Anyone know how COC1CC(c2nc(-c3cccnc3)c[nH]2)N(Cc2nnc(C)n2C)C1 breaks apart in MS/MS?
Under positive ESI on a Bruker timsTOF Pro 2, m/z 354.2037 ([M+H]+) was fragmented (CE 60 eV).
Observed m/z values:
```
110.0716 100 <C5H8N3+>
196.0876 82 <C12H10N3+>
172.0876 52 <C10H10N3+>
119.0608 26 <C7H7N2+>
80.0499 23 <C5H6N+>
184.0876 21 <C11H10N3+>
146.0718 20 <C8H8N3+>
98.0718 16 <C4H8N3+>
158.0727 13 <C9H8N3+>
169.0765 12 <C11H9N2+>
92.0496 7 <C6H6N+>
183.0799 7
198.1028 6 <C12H12N3+>
118.0528 5 <C7H6N2+>
200.0823 5 <C11H10N3O+>
177.1148 4 <C9H13N4+>
```
